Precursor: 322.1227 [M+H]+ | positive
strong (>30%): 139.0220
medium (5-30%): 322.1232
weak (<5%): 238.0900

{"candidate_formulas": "C15H19N3O3S (+2.2 ppm), C12H18ClF2N5O (-4.3 ppm), C11H19N3O8 (-5.6 ppm), C10H19F4N3O2S (+6.3 ppm), C10H17F2N7OS (-9.1 ppm); 53 CHNOPSFCl formulas within 10 ppm", "formula": "C15H19N3O3S", "groups": "amide; methoxy; pyrrolidine; thiophene", "smiles": "COC1CC(c2nnc(C)o2)N(C(=O)c2cc(C)sc2C)C1", "instrument": "Bruker timsTOF Pro 2", "collision_energy": "20 eV", "ccs": "172.0"}
